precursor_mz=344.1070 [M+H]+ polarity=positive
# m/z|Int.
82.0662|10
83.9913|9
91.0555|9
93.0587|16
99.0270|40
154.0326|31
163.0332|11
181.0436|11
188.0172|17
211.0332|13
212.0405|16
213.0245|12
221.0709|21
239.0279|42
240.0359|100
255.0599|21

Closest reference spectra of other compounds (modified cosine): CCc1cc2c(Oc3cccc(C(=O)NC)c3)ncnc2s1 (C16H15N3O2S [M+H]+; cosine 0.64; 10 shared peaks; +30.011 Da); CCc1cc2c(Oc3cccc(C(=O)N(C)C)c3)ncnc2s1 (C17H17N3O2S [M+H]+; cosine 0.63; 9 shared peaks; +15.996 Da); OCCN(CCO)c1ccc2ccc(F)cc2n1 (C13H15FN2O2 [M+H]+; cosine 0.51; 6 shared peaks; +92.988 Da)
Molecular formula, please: C17H17N3O3S
Q: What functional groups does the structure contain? amide; alcohol; benzene ring; thiophene; pyrimidine
Annotated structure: CCc1cc2c(Oc3cccc(C(=O)NCCO)c3)ncnc2s1
MS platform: Bruker timsTOF Pro 2
Which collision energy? 60 eV
CCS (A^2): 192.9
